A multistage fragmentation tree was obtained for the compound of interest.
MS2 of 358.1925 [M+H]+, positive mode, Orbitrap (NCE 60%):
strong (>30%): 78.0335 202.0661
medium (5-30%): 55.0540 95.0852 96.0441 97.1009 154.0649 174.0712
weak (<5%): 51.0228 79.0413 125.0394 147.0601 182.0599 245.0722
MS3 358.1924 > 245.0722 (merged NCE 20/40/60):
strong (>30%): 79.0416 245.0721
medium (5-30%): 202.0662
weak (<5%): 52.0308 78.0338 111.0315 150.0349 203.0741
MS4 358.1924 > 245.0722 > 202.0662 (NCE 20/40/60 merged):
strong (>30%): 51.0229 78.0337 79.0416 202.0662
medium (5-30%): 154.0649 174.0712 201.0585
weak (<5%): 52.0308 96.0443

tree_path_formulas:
C20H25FN3O2+ -(C7H15N)-> C13H10FN2O2+ -(CHNO)-> C12H9FNO+
{"formula": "C20H24FN3O2", "smiles": "CC1(N)CCCCC1C(=O)NCc1ccc(Oc2cccnc2)c(F)c1"}
